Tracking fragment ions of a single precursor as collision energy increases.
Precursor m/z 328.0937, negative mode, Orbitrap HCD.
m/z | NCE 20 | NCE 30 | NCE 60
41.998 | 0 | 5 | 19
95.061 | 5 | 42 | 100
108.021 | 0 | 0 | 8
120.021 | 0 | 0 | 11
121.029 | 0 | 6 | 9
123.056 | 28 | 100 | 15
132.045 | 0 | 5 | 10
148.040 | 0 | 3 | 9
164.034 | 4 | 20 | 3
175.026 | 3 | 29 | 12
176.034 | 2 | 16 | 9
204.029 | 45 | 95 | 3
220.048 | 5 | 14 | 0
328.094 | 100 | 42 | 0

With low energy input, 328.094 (C16H14N3O5-) is the prominent product ion; with high energy input, 95.061 (C5H7N2-) is.
1. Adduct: [M-H]-
2. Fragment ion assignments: 220.048 C10H8N2O4-, 204.029 C10H6NO4-, 176.034 C9H6NO3-, 175.026 C9H5NO3-, 164.034 C8H6NO3-, 123.056 C6H7N2O-, 95.061 C5H7N2-, 41.998 CNO-
3. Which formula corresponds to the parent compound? C16H15N3O5
4. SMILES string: CC(=NNC(=O)CNC(=O)c1ccc2c(c1)OCO2)c1ccco1
